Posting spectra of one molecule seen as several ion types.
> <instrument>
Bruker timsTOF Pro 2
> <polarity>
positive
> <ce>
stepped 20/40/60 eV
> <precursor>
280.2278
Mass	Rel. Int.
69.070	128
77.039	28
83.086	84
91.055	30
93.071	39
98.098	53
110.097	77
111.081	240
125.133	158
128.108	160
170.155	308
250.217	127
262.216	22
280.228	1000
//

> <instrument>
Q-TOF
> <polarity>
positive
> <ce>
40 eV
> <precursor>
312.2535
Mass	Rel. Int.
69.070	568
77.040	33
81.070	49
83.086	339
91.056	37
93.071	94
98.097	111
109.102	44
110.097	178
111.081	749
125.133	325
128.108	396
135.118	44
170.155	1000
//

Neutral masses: 311.2467 from 280.2278 as [M+H-CH3OH]+; 311.2462 from 312.2535 as [M+H]+.
1. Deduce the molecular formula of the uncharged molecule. C18H33NO3
2. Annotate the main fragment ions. from the [M+H]+ precursor, 170.155 C10H20NO+; 128.108 C7H14NO+; 111.081 C7H11O+; 83.086 C6H11+; 69.070 C5H9+
3. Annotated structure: C1C(C(=O)NC(C)C2(OC)CCOCC2)CC(C)CC1(C)C
